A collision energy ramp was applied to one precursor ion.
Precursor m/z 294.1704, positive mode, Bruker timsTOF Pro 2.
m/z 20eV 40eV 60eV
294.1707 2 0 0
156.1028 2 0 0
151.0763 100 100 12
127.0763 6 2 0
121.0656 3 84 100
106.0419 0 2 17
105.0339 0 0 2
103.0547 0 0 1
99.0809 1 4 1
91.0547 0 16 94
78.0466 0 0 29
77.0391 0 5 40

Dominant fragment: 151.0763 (C9H11O2+) at low energy, 121.0656 (C8H9O+) at high energy.
Q: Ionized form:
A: [M+H]+
Q: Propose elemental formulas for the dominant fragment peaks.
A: 151.0763 C9H11O2+; 121.0656 C8H9O+; 106.0419 C7H6O+; 91.0547 C7H7+; 78.0466 C6H6+; 77.0391 C6H5+
Q: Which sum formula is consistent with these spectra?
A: C16H23NO4
Q: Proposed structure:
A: N(Cc1ccc(OC)cc1OC)C(=O)C1CCCOC1C
